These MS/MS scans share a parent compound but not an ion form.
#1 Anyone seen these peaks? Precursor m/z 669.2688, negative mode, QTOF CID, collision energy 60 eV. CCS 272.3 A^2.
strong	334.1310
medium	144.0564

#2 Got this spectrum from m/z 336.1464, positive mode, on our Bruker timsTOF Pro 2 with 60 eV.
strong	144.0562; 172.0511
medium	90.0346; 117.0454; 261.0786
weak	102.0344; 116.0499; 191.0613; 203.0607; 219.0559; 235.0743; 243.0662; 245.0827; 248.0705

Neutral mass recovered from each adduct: 335.1380 from 669.2688 as [2M-H]-; 335.1391 from 336.1464 as [M+H]+.
Neutral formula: C18H17N5O2. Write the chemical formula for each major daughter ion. from the [2M-H]- precursor, 334.1310 C18H16N5O2-, 144.0564 C8H6N3-. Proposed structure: CN(C)C(=O)c1cccc(NC(=O)c2cccc(-c3ncn[nH]3)c2)c1.
